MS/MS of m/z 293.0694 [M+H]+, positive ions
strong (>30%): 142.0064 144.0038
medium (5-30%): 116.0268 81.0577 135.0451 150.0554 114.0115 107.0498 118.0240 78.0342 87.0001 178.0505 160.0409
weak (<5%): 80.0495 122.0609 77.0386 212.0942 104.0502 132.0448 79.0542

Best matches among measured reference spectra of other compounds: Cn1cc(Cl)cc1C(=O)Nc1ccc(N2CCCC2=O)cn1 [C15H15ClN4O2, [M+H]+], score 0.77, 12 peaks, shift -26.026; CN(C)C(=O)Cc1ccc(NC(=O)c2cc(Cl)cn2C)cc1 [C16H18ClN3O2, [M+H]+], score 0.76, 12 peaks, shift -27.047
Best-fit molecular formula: C14H13ClN2O3
Best-matching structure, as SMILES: Cc1ccc(C(=O)O)cc1NC(=O)c1cc(Cl)cn1C
Instrument: Bruker timsTOF Pro 2
Collision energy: 40 eV
CCS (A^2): 169.2
